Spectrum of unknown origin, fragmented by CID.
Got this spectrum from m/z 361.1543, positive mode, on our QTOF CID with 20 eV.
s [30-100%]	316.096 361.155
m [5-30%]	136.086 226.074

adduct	[M+H]+
precursor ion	C17H22ClN6O+
fragments	316.096 C15H15ClN5O+; 226.074 C10H13ClN3O+; 136.086 C7H10N3+
formula	C17H21ClN6O
rdbe	10
smiles	Cc1nccnc1N1CCN(c2ncc(C(=O)N(C)C)cc2Cl)CC1
